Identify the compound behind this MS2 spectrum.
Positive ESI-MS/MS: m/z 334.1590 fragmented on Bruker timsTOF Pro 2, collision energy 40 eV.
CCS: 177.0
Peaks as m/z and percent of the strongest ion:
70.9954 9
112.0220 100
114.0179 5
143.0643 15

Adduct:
[M+H]+
List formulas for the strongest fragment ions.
143.0643 C6H11N2S+, 112.0220 C5H6NS+
Which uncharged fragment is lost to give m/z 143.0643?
C11H13NO2
Which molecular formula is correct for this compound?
C17H23N3O2S
Which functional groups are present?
urea, benzene ring, thiazole
Please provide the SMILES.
Cc1nc(CN(C)C(=O)NC(C)COc2ccccc2C)cs1
